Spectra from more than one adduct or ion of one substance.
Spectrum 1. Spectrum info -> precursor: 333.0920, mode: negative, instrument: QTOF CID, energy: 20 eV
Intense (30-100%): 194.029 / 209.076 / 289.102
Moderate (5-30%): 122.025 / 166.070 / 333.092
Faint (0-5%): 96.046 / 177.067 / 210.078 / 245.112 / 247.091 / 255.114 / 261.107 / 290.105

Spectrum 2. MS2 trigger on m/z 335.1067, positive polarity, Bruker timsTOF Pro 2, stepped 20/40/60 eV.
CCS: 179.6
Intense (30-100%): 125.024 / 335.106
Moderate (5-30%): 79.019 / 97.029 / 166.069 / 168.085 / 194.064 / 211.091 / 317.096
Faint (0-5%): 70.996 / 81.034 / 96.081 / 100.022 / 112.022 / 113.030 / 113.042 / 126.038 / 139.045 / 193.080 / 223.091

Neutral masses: 334.0993 from 333.0920 as [M-H]-; 334.0994 from 335.1067 as [M+H]+.
What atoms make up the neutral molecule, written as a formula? C16H18N2O4S. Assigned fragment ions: from the [M-H]- precursor, 289.102 C15H17N2O2S-; 245.112 C14H17N2S-; 209.076 C10H13N2OS-; 166.070 C9H12NS-; 122.025 C6H4NO2-. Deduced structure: C(=O)(NCc1ccc(C(=O)O)o1)c1sc(C2CCCC2)nc1C.
